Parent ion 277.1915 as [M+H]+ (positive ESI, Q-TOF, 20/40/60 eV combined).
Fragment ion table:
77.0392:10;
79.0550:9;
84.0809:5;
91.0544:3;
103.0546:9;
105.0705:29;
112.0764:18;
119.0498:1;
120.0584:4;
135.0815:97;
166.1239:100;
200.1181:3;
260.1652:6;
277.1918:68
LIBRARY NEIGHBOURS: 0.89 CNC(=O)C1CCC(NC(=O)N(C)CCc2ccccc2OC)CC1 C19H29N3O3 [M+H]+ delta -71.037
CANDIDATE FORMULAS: C9H24N8S (-0.9 ppm), C16H24N2O2 (+1.6 ppm), C13H25FN2O3 (-2.5 ppm), C14H29O3P (-4.4 ppm); 7 CHNOPSFCl formulas within 10 ppm
FORMULA: C16H24N2O2
FRAGMENTS: 166.1239 C10H16NO+; 135.0815 C9H11O+; 112.0764 C6H10NO+; 105.0705 C8H9+; 77.0392 C6H5+
GROUPS: amide; methoxy; primary amine; benzene ring
SMILES: COc1ccccc1CCN(C)C(=O)C1CCC(N)C1
